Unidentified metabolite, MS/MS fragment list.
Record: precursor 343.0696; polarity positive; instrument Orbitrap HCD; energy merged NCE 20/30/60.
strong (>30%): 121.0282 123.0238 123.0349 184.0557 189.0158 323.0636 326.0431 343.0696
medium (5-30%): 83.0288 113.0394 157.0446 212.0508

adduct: [M+H]+
formula: C15H10F4N2O3
smiles: NC(=O)c1cc(NC(=O)c2ccccc2OC(F)(F)F)ccc1F
name: 2-fluoro-5-[2-(trifluoromethoxy)benzamido]benzamide
